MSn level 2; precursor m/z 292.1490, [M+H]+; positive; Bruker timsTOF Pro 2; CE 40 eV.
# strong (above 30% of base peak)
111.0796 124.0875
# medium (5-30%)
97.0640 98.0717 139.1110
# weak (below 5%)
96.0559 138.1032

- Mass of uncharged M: 291.1405
- What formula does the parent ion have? C15H22N3OS+
- Label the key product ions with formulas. 138.1032 C7H12N3+; 124.0875 C6H10N3+; 98.0717 C4H8N3+
- Loss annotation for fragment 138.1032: C8H10OS
- Neutral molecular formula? C15H21N3OS
- double_bond_equivalents: 7
- Structure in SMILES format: CCCn1c(C)nnc1CS(=O)c1cc(C)ccc1C
